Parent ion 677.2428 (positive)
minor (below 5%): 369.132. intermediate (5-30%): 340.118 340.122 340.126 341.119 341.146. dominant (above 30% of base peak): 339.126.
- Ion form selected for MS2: [2M+H]+
- what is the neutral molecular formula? C18H15FN4O2
- Rings/DBs: 13
- Instrument: Bruker timsTOF Pro 2
- Collision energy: 20 eV
- Collision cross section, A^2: 252.0
